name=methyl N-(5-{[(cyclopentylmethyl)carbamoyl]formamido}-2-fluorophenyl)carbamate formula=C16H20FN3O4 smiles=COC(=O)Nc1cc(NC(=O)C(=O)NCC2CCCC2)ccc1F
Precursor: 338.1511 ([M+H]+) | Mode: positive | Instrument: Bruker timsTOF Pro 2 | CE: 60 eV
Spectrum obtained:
INTENSE [> 30 %] | 98.0403, 110.0406, 111.0483, 125.0513, 151.0308, 153.0228, 153.0463
MODERATE [5–30 %] | 83.0292, 105.0451, 108.0246, 123.0359, 126.0588
CCS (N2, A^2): 174.0
